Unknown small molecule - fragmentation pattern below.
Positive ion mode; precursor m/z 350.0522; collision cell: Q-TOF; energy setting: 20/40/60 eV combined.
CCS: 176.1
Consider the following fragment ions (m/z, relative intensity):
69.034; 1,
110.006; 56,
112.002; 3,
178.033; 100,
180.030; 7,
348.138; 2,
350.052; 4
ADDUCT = [M+H]+
PRECURSOR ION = C16H16NO4S2+
FORMULA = C16H15NO4S2
RDBE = 10
GROUPS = benzene ring; thiophene
SMILES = Cc1oc(-c2cccs2)nc1COc1ccc(S(C)(=O)=O)cc1
